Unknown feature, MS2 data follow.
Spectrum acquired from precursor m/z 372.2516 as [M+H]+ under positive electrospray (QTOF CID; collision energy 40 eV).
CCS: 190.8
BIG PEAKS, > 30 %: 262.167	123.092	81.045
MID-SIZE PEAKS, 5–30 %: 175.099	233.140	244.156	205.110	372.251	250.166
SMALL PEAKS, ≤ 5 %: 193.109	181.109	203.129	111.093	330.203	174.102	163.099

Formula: C19H29N7O
Smiles: N(C)C(=O)c1nc(C)c(C)c(N2CCC(NCc3nccn3C(C)C)C2)n1
